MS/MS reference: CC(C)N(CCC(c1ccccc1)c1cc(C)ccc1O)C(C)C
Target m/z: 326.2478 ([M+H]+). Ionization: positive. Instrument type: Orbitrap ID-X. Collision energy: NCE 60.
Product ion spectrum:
1) 60.0806 (7) C3H10N+
2) 72.0805 (26) C4H10N+
3) 91.0539 (41) C7H7+
4) 93.0695 (10) C7H9+
5) 115.0540 (9) C9H7+
6) 117.0696 (31) C9H9+
7) 119.0852 (52) C9H11+
8) 121.0645 (100) C8H9O+
9) 147.0802 (67) C10H11O+
10) 169.1012 (8) C13H13+
11) 179.0856 (16) C14H11+
12) 182.0725 (23) C13H10O+
13) 197.0959 (66) C14H13O+
